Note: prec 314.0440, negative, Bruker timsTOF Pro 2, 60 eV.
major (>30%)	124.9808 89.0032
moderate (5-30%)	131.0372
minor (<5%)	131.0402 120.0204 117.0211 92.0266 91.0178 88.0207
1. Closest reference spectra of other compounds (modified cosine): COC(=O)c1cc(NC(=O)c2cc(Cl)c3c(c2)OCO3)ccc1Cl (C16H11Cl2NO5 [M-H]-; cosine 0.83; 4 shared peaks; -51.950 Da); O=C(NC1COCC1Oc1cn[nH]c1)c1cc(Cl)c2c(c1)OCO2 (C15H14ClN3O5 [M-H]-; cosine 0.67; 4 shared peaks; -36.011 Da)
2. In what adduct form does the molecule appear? [M-H]-
3. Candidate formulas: C13H14ClNO6 (+1.0 ppm), C8H10F4N5O2P (+1.4 ppm), C10H16F2NO4PS (+2.2 ppm), C20H7F2NO (+5.4 ppm); 74 CHNOPSFCl formulas within 10 ppm
4. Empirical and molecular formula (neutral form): C13H14ClNO6
5. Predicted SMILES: COCCC(NC(=O)c1cc(Cl)c2c(c1)OCO2)C(=O)O
6. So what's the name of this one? 2-[(7-chloro-1,3-dioxaindan-5-yl)formamido]-4-methoxybutanoic acid
